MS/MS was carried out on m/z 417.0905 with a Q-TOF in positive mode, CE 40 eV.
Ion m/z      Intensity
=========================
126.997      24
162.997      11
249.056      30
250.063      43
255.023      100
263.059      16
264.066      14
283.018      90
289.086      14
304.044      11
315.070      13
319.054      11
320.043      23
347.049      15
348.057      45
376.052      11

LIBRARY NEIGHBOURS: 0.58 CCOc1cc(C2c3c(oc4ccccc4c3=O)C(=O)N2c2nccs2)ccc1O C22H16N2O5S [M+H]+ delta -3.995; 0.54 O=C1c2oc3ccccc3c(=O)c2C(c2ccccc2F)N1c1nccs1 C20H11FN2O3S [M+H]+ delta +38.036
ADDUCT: [M+H]+
FORMULA: C23H16N2O4S
FRAGMENTS: 348.057 C19H12N2O3S+, 347.049 C19H11N2O3S+, 289.086 C19H13O3+, 283.018 C14H7N2O3S+, 264.066 C16H10NO3+, 255.023 C13H7N2O2S+, 249.056 C16H9O3+, 126.997 C4H3N2OS+
SMILES: C=CCOc1cccc(C2c3c(oc4ccccc4c3=O)C(=O)N2c2nccs2)c1
